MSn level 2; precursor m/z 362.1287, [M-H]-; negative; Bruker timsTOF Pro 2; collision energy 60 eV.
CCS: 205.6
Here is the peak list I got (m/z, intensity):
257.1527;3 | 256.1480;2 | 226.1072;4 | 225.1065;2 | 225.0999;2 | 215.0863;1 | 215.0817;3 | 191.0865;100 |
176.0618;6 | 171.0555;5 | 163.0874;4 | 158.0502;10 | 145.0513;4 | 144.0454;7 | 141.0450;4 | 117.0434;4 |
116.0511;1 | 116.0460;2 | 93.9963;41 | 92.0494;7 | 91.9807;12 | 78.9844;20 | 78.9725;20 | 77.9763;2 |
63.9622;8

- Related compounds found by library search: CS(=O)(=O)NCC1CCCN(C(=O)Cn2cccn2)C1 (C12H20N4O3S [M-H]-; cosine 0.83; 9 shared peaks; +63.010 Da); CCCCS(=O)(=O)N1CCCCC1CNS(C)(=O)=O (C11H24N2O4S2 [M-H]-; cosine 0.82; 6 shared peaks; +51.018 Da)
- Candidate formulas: C11H28Cl2N5O2P (+0.6 ppm), C16H21N5O3S (-1.5 ppm), C14H15F2N9O (-2.2 ppm); 88 CHNOPSFCl formulas within 10 ppm
- What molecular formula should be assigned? C16H21N5O3S
- Structure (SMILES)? CS(=O)(=O)NCC1CCCN(C(=O)c2cn(-c3ccccc3)nn2)C1
